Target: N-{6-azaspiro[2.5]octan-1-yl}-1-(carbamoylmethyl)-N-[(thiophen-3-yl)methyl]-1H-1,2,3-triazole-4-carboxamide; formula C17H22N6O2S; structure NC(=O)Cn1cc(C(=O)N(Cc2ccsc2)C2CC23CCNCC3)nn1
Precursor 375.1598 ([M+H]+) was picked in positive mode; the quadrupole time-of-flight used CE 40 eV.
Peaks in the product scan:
| ProductMz | Abund |
| ----- | ----- |
| 97.0111 | 100 |
| 99.0068 | 5 |
| 108.0812 | 10 |
| 110.0968 | 6 |
| 153.0456 | 2 |
| 206.1000 | 2 |
